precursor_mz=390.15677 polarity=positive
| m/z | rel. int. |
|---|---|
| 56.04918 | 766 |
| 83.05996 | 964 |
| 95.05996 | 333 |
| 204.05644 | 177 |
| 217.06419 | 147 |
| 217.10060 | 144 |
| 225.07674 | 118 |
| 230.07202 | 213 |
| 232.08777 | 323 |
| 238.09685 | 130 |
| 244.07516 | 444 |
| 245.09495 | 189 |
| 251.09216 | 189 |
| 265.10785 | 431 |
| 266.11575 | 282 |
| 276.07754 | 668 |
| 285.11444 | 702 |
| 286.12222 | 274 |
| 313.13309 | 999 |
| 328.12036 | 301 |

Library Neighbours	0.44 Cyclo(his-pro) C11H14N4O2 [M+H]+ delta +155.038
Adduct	[M+H]+
Formula	C18H20FN5O4
Fragments	285.11444 C15H14FN4O+, 83.05996 C4H7N2+, 56.04918 C3H6N+
Name	Gemifloxacin
Smiles	CON=C1CN(c2nc3c(cc2F)c(=O)c(C(=O)O)cn3C2CC2)CC1CN
Instrument	Orbitrap ID-X
Collision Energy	NCE 45%
